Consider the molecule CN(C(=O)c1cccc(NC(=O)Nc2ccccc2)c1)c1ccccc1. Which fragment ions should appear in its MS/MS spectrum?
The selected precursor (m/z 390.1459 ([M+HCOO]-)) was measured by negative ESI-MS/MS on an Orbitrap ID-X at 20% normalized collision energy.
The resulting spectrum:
STRONG, 30-100%: 225.1023
MEDIUM, 5-30%: 92.0500,344.1396
